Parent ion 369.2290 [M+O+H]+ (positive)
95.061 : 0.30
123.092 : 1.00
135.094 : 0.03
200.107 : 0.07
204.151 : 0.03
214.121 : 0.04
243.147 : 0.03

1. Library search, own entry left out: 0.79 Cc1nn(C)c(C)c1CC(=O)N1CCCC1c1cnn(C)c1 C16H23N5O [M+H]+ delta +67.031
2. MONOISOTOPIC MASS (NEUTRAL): 352.2263
3. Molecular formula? C21H28N4O
4. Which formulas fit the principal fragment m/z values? 200.107 C13H14NO+, 123.092 C7H11N2+, 95.061 C5H7N2+
5. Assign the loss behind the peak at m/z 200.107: C8H15N3O
6. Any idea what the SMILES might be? CCn1cc(CCN2CCC(c3c[nH]c4ccc(OC)cc34)CC2)cn1
7. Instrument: Bruker timsTOF Pro 2
8. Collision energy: 40 eV
9. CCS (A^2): 196.8
